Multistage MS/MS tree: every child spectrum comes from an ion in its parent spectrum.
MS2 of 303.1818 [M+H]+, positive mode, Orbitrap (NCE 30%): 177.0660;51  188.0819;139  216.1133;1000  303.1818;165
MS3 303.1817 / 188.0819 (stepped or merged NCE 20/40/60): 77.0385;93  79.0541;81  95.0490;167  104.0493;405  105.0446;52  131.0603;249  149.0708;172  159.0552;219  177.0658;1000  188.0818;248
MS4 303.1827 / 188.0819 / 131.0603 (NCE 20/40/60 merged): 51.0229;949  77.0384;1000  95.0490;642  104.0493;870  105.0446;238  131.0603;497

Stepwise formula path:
C16H23N4O2+, minus C6H13NO gives C10H10N3O+, minus C2H3NO gives C8H7N2+
formula	C16H22N4O2
smiles	Cc1ccn2cc(C(=O)NCCCN3CCOCC3)nc2c1
